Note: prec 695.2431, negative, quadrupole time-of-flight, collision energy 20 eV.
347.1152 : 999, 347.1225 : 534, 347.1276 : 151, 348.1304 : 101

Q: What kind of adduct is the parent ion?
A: [2M-H]-
Q: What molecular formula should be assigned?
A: C16H20N4O3S
